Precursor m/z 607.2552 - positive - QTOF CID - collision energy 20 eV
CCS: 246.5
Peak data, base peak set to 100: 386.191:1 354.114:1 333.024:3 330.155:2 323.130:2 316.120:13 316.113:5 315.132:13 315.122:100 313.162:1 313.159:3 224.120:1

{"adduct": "[2M+Na]+", "formula": "C17H16N4O", "precursor_ion": "C34H32N8NaO2+", "fragments": "315.122 C17H16N4NaO+", "rdbe": "12", "smiles": "O=C(Nc1cc(CCc2ccccc2)n[nH]1)c1cccnc1"}
